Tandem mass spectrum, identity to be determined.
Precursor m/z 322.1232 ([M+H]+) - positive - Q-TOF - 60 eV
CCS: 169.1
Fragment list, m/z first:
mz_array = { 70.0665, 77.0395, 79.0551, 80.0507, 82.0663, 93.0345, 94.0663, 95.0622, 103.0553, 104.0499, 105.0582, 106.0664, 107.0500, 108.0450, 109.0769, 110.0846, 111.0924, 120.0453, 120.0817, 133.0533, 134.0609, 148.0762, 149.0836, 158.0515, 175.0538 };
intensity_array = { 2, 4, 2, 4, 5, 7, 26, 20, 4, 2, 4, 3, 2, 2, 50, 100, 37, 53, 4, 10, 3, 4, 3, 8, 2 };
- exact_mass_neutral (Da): 321.1147
- Mass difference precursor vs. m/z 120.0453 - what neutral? C8H14N2O2S
- Provide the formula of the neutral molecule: C15H19N3O3S
- From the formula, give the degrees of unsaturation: 8
- Groups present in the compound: aniline nitrogen, sulfonamide, benzene ring, pyrazole
- In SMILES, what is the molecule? Cc1nn(C)c(C)c1S(=O)(=O)N1CC(C)Oc2ccccc21
